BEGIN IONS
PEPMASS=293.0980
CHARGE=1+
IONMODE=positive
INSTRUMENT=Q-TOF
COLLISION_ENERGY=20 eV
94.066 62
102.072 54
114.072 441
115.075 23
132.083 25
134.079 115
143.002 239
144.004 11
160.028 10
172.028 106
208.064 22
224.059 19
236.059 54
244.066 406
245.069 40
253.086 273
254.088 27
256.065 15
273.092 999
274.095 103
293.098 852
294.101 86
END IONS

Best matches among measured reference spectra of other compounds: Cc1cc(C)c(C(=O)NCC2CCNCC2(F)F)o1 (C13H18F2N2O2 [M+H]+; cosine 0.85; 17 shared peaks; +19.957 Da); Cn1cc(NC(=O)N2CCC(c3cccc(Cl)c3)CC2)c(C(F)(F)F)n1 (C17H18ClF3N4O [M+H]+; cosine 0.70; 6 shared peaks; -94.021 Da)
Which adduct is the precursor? [M+H]+
neutral_monoisotopic_mass: 292.0902
Which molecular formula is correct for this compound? C11H15ClF2N4O
Product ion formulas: 273.092 C11H15ClFN4O+; 253.086 C11H14ClN4O+; 244.066 C10H12ClFN3O+; 143.002 C5H4ClN2O+; 114.072 C6H9FN+
Which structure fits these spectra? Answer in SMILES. Cn1ncc(Cl)c1C(=O)NCC1CCNCC1(F)F
